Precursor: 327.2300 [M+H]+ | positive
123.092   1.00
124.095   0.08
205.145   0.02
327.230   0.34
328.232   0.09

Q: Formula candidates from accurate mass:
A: C18H26N6 (+2.5 ppm), C12H28F2N6O2 (-4.5 ppm), C13H32FN4O2P (-6.0 ppm), C15H30N6S (-7.8 ppm), C17H33F3S (-8.5 ppm); 18 CHNOPSFCl formulas within 10 ppm
Q: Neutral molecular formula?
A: C18H26N6
Q: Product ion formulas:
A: 123.092 C7H11N2+
Q: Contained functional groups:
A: tertiary amine, piperazine, pyrazole, pyrimidine
Q: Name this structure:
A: 2-cyclopropyl-4-{4-[(1,3,5-trimethyl-1H-pyrazol-4-yl)methyl]piperazin-1-yl}pyrimidine
Q: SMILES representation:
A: n1ccc(N2CCN(Cc3c(C)nn(C)c3C)CC2)nc1C1CC1
Q: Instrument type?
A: Bruker timsTOF Pro 2
Q: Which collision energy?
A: 20 eV
Q: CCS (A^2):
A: 190.6
